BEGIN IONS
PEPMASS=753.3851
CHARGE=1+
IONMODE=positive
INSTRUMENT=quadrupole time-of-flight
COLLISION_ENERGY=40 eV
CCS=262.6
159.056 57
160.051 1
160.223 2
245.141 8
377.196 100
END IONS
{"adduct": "[2M+H]+", "formula": "C22H24N4O2", "precursor_ion": "C44H49N8O4+", "fragments": "377.196 C22H25N4O2+, 245.141 C13H17N4O+, 159.056 C9H7N2O+", "rdbe": "13", "smiles": "Cc1ccc(CC(=O)N2CCN(C(=O)c3ccc4c(c3)ncn4C)CC2)cc1"}
